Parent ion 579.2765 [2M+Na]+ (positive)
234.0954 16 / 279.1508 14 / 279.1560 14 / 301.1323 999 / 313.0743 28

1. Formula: C15H19FN2O2
2. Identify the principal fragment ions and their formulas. 301.1323 C15H19FN2NaO2+
3. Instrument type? Bruker timsTOF Pro 2
4. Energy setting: 20 eV
5. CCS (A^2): 222.1
